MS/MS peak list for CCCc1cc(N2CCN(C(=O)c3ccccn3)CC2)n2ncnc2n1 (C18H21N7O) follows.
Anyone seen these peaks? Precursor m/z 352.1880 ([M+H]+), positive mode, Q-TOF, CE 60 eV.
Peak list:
m/z 78.034 I 100.0
m/z 95.036 I 3.4
m/z 104.050 I 3.0
m/z 105.045 I 8.8
m/z 106.029 I 17.4
m/z 109.051 I 2.6
m/z 117.058 I 6.7
m/z 118.066 I 10.9
m/z 133.053 I 2.4
m/z 137.083 I 8.4
m/z 145.077 I 30.7
m/z 147.056 I 7.2
m/z 148.075 I 4.4
m/z 149.072 I 12.9
m/z 157.077 I 2.2
m/z 175.087 I 29.2
